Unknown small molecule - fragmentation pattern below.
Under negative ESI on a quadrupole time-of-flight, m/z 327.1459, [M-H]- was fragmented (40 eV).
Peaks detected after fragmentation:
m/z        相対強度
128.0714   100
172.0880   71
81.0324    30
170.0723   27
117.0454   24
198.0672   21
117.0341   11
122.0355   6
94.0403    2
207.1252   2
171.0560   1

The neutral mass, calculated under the [M-H]- assumption, is 327.1459 + 1.0073 = 328.1532 Da.
44 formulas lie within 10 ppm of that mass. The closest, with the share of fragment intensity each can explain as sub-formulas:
C17H20N4O3 -1.1 ppm, 100%
C10H17FN10O2 +3.6 ppm, 100%
C15H25N2O4P -6.1 ppm, 100%
C13H16N10O +7.1 ppm, 100%
The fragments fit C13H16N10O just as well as C17H20N4O3, but the true formula is C17H20N4O3 (-1.1 ppm, RDBE 10).
Proposed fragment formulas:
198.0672 C11H8N3O-, loss of C6H11NO2
172.0880 C10H10N3-, loss of C7H9NO3
170.0723 C10H8N3-, loss of C7H11NO3
128.0714 C6H10NO2-, loss of C11H9N3O
122.0355 C5H4N3O-, loss of C12H15NO2
The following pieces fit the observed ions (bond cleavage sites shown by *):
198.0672 *C(=O)CCc1nncn1-c1ccccc1
172.0880 *CCc1nncn1-c1ccccc1
170.0723 *CCc1nncn1-c1ccccc1
128.0714 *N1CCCC(C(=O)O)C1
The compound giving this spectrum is 1-[3-(4-phenyl-4H-1,2,4-triazol-3-yl)propanoyl]piperidine-3-carboxylic acid, C17H20N4O3, SMILES O=C(O)C1CCCN(C(=O)CCc2nncn2-c2ccccc2)C1.
